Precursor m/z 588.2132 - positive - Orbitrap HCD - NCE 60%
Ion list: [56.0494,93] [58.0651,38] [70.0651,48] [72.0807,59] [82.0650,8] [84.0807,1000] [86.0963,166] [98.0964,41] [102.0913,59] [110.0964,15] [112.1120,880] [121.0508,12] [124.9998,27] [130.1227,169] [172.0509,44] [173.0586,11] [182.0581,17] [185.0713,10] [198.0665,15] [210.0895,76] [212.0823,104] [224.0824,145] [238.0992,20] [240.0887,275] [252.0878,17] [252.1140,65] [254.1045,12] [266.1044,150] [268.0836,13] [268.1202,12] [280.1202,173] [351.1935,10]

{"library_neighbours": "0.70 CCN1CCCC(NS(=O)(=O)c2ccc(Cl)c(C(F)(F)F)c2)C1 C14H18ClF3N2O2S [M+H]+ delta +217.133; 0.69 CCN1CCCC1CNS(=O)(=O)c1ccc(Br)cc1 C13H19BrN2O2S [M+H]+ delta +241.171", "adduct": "[M+H]+", "formula": "C26H31FN7O6P", "precursor_ion": "C26H32FN7O6P+", "smiles": "CCN(CCCOc1ccc2c(Nc3cc(CC(=O)Nc4cccc(F)c4)[nH]n3)ncnc2c1)CCOP(=O)(O)O", "name": "Barasertib"}
